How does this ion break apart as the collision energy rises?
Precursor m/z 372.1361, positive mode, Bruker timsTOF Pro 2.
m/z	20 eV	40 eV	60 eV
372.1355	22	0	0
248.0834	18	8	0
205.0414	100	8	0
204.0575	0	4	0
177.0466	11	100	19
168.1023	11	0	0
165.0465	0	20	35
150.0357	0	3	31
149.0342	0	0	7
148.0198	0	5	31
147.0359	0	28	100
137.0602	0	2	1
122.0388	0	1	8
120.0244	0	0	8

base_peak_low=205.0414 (C10H6FN2O2+); base_peak_high=147.0359 (C8H4FN2+)
{"adduct": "[M+H]+", "fragments": "248.0834 C12H11FN3O2+, 205.0414 C10H6FN2O2+, 177.0466 C9H6FN2O+, 168.1023 C9H14NO2+, 165.0465 C8H6FN2O+, 148.0198 C8H3FNO+, 147.0359 C8H4FN2+", "formula": "C19H18FN3O4", "smiles": "COc1ccccc1OCCNC(=O)Cn1cnc2cc(F)ccc2c1=O"}
